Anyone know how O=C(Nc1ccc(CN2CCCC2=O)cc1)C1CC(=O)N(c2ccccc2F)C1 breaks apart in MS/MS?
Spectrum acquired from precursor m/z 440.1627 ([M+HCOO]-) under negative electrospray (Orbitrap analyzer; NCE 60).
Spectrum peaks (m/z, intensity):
84.0449 100 C4H6NO-
186.0553 8 C11H8NO2-
243.1134 15 C14H15N2O2-
271.1083 13 C15H15N2O3-
